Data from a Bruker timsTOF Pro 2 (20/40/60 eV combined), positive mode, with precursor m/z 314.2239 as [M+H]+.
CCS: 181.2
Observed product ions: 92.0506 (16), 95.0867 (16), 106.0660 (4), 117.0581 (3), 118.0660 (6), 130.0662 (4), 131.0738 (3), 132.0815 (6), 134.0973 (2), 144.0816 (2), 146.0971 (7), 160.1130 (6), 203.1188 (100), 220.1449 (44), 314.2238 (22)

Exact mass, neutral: 313.2154. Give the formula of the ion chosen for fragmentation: C19H28N3O+. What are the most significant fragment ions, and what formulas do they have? 220.1449 C12H18N3O+, 203.1188 C12H15N2O+, 92.0506 C6H6N+. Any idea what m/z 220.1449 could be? C12H18N3O+. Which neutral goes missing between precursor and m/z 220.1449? C7H10. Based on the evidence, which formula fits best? C19H27N3O. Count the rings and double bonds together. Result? 8. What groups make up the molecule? urea; pyridine; piperidine. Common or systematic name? 4-[(pyridin-3-yl)methyl]-N-{spiro[2.4]heptan-4-yl}piperidine-1-carboxamide. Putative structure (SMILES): O=C(NC1CCCC12CC2)N1CCC(Cc2cccnc2)CC1.
